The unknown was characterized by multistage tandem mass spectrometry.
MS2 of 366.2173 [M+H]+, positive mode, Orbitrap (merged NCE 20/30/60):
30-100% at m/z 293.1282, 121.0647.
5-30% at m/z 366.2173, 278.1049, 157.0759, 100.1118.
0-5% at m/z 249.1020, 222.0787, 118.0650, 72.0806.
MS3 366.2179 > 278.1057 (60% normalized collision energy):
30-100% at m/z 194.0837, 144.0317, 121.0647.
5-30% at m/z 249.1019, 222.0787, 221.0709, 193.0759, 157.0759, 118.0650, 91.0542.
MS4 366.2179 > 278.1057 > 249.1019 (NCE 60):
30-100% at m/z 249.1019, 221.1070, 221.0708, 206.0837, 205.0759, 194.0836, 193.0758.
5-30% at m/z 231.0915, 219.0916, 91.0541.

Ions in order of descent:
C22H28N3O2+ -(C5H14N)-> C17H14N2O2+ -(CHO)-> C16H13N2O+
formula: C22H27N3O2
class: Diazanaphthalenes / Benzodiazines
name: Caroverine
smiles: c1ccc2c(c1)nc(Cc1ccc(OC)cc1)c(=O)n2CCN(CC)CC
